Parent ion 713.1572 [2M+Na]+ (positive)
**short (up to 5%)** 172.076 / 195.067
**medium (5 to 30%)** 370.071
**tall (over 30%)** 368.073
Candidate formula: C18H16FNO3S. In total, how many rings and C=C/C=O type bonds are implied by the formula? 11. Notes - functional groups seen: sulfone; benzene ring; aryl fluoride. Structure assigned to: 4-{[(3-fluorophenyl)methanesulfonyl]methyl}-2-(4-methylphenyl)-1,3-oxazole. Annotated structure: O=S(=O)(Cc1cccc(F)c1)Cc1coc(-c2ccc(C)cc2)n1. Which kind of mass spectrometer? Bruker timsTOF Pro 2. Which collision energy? 40 eV. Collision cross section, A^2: 248.8.
